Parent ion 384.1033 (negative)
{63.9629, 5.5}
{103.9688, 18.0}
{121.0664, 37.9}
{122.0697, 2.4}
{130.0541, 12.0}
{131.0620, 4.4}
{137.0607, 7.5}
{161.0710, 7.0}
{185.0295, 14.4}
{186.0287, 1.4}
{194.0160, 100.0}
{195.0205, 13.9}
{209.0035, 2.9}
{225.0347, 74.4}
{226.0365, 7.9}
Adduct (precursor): [M-H]-
Top-ranked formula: C19H19N3O4S
Annotate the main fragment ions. 185.0295 C8H9O3S-; 131.0620 C8H7N2-; 130.0541 C8H6N2-; 121.0664 C8H9O-; 63.9629 O2S-
Compound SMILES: COCc1cccc(S(=O)(=O)Nc2nnc(-c3ccc4c(c3)CCC4)o2)c1
Instrument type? Bruker timsTOF Pro 2
Collision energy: 60 eV
Collision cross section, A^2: 197.5
